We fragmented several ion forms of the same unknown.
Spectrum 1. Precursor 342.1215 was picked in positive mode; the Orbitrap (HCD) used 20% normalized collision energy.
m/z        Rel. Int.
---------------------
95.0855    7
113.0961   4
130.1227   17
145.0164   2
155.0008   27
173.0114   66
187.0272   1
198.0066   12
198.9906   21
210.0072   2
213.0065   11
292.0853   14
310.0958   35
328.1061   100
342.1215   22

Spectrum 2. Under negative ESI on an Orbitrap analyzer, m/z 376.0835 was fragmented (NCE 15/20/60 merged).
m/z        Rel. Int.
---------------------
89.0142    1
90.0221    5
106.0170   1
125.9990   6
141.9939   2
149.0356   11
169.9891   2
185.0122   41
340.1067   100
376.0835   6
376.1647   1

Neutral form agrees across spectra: 341.1142 from 342.1215 as [M+H]+; 341.1141 from 376.0835 as [M+Cl]-.
Formula: C15H20ClN3O4
Fragments: from the [M+Cl]- precursor, 340.1067 C15H19ClN3O4-, 185.0122 C7H6ClN2O2-, 149.0356 C7H5N2O2-, 125.9990 C5H3ClN2-, 90.0221 C5H2N2-
Smiles: COC(=O)c1ncc(NC(=O)NCC2CCCC(C)O2)cc1Cl
